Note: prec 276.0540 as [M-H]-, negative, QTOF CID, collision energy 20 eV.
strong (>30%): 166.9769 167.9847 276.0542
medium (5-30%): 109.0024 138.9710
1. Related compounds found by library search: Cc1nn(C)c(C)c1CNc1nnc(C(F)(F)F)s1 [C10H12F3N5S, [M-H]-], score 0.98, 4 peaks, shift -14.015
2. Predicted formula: C9H10F3N5S
3. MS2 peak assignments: 167.9847 C3HF3N3S-
4. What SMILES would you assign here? Cc1c(CNc2nnc(C(F)(F)F)s2)cnn1C
